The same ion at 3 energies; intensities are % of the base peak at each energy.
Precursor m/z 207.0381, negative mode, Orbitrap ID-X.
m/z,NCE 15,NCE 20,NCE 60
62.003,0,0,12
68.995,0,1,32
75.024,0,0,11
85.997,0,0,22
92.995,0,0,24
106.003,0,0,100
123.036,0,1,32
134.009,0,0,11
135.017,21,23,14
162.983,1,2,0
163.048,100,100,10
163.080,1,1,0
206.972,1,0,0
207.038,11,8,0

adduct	[M-H]-
fragments	163.048 C6H6F3N2-, 135.017 C4H2F3N2-, 134.009 C4HF3N2-, 123.036 C6H4FN2-, 68.995 CF3-
formula	C7H7F3N2O2
smiles	CCn1ncc(C(=O)O)c1C(F)(F)F
